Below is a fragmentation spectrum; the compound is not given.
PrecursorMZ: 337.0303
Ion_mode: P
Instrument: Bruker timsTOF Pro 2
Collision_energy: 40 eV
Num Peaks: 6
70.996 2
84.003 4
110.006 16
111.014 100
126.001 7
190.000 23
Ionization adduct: [M+H]+
Elemental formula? C12H11F3N2O2S2
Propose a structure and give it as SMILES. CS(=O)(=O)Cc1nc(CNc2c(F)cc(F)cc2F)cs1
